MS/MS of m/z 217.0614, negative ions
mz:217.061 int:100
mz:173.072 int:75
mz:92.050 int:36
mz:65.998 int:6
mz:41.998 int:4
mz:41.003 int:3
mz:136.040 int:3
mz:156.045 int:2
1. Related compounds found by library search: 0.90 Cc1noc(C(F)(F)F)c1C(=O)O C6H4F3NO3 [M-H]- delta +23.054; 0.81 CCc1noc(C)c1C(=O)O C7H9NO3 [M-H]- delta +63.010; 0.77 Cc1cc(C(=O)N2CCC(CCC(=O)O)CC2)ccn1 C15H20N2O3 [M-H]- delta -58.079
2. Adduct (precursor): [M-H]-
3. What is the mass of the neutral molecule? 218.0691
4. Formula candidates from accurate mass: C8H14ClF3O (+0.7 ppm), C9H12F2N2S (-1.1 ppm), C6H11ClN6O (+1.8 ppm), C11H10N2O3 (-2.1 ppm); 6 CHNOPSFCl formulas within 5 ppm
5. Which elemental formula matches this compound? C11H10N2O3
6. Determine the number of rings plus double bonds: 8
7. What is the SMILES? N1(c2ccc(C(=O)O)cc2)N=C(C)CC1=O
8. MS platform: Orbitrap ID-X
9. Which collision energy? NCE 20/30/60 merged
